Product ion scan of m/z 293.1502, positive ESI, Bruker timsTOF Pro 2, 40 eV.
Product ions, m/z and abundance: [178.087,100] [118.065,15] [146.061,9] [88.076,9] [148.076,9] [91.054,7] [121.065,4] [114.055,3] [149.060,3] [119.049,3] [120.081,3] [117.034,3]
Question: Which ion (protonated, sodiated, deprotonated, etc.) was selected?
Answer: [M+H]+
Question: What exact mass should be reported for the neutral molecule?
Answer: 292.1423
Question: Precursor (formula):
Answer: C15H21N2O4+
Question: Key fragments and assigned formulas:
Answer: 178.087 C10H12NO2+; 146.061 C9H8NO+; 118.065 C8H8N+
Question: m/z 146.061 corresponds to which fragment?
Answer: C9H8NO+
Question: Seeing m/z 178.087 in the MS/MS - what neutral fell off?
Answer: C5H9NO2
Question: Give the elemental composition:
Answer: C15H20N2O4
Question: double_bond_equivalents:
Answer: 7
Question: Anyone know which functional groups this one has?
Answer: ester, amide, methoxy, aniline nitrogen, benzene ring, morpholine
Question: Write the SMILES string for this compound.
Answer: COC(=O)c1ccc(C)c(NCC(=O)N2CCOCC2)c1
